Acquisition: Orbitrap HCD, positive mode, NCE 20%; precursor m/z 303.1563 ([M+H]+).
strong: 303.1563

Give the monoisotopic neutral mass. 302.1491
Write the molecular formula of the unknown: C14H18N6O2
